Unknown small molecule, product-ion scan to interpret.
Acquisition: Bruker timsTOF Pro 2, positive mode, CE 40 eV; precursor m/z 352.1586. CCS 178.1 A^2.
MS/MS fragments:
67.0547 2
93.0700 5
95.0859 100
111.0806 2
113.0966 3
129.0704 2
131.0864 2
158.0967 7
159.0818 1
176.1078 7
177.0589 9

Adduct [M+H]+ -> M = 352.1586 - 1.0073 = 351.1513 Da
Formula: C18H25NO4S, +2.5 ppm, RDBE 7 (one of 54 candidates at 10 ppm).
Candidate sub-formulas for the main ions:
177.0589 C7H13O3S+, loss of C11H13NO
176.1078 C11H14NO+, loss of C7H12O3S
158.0967 C11H12N+, loss of C7H14O4S
113.0966 C7H13O+, loss of C11H13NO3S
95.0859 C7H11+, loss of C11H15NO4S
93.0700 C7H9+, loss of C11H17NO4S
The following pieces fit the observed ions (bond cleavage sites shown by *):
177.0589 *S(=O)(=O)CCC1CCCCO1
176.1078 *N1CCC2(C1)OCc1ccccc12
113.0966 *CCC1CCCCO1
93.0700 *Cc1ccccc1*
Solution: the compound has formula C18H25NO4S and SMILES c1cccc2c1COC21CCN(S(=O)(=O)CCC2CCCCO2)C1.
